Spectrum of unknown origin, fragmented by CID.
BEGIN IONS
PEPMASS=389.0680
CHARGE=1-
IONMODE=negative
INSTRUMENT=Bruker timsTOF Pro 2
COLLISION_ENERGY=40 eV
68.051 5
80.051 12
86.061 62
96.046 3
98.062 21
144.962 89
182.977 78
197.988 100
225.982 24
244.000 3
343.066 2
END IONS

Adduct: [M+HCOO]-
Formula: C15H18Cl2N2O3
Name: N-(4,5-dichloro-2,3-dihydro-1H-inden-1-yl)-2-(hydroxymethyl)morpholine-4-carboxamide
Smiles: O=C(NC1CCc2c1ccc(Cl)c2Cl)N1CCOC(CO)C1
